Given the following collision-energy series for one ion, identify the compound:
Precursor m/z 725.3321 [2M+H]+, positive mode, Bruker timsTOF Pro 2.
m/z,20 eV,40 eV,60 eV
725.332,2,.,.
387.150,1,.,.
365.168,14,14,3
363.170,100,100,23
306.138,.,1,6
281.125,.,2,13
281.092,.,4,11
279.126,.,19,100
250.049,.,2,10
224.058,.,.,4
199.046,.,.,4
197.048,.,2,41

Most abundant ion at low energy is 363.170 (C17H24ClN6O+); at high energy it is 279.126 (C15H20ClN2O+).
Question: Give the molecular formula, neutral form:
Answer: C17H23ClN6O
Question: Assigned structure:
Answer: CN(C(=O)c1ccc(NCc2nnnn2C)cc1Cl)C1CCCCC1
